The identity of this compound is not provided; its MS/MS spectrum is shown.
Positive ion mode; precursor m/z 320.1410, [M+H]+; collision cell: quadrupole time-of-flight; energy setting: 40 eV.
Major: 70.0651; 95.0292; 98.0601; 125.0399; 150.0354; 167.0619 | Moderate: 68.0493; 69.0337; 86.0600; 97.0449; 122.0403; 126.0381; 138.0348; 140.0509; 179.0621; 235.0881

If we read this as [M+H]+, the neutral should be 320.1410 - 1.0073 = 319.1337 Da.
formula_candidates=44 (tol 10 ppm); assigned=C16H18FN3O3; error=+1.6 ppm; rdbe=9
Top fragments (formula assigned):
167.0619 C8H8FN2O+, loss of C8H11NO2
125.0399 C7H6FO+, loss of C9H13N3O2
98.0601 C5H8NO+, loss of C11H11FN2O2
95.0292 C6H4F+, loss of C10H15N3O3
70.0651 C4H8N+, loss of C12H11FN2O3; pyrrolinium (proline/pyrrolidine immonium)
Bond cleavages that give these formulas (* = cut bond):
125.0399 *COc1cccc(F)c1
95.0292 *c1cccc(F)c1
70.0651 *C1CCN(*)C1
Compound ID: 1-(3-{3-[(3-fluorophenoxy)methyl]-1,2,4-oxadiazol-5-yl}pyrrolidin-1-yl)propan-1-one; molecular formula C16H18FN3O3; SMILES C1C(c2nc(COc3cccc(F)c3)no2)CCN1C(=O)CC
